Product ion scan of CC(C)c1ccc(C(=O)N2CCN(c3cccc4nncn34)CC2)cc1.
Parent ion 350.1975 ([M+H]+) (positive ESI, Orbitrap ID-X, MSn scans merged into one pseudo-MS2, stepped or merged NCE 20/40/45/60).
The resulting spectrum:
**over 30%** 147.0804 [C10H11O+], 216.1384 [C14H18NO+], 91.0542 [C7H7+], 350.1975 [C20H24N5O+]
**5 to 30%** 65.0386, 200.1070 [C13H14NO+], 201.1148 [C13H15NO+], 95.0492, 161.0822 [C8H9N4+], 117.0699 [C9H9+], 104.0620 [C8H8+], 78.0464 [C6H6+], 70.0650 [C4H8N+], 137.0961
**up to 5%** 103.0542 [C8H7+], 131.0491 [C9H7O+], 79.0542 [C6H7+], 115.0542 [C9H7+], 132.0569 [C9H8O+], 173.0836 [C11H11NO+]
